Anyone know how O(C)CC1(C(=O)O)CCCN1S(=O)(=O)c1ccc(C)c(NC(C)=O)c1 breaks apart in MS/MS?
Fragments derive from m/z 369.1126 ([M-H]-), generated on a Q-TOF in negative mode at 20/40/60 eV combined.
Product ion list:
* 105.0589/76
* 106.0663/79
* 147.0692/394
* 148.0768/557
* 212.0387/999
* 251.0862/113
* 293.0971/366
* 369.1136/339
